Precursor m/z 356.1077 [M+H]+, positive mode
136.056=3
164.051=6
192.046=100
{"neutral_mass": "355.1002", "formula": "C15H18FN3O4S", "groups": "amide, lactam, sulfonamide, benzene ring, pyrrolidine, aryl fluoride", "smiles": "CNS(=O)(=O)C1CCN(C(=O)c2cc3c(cc2F)NC(=O)CC3)C1", "name": "1-(7-fluoro-2-oxo-1,2,3,4-tetrahydroquinoline-6-carbonyl)-N-methylpyrrolidine-3-sulfonamide", "instrument": "Bruker timsTOF Pro 2", "collision_energy": "40 eV", "ccs": "179.4"}
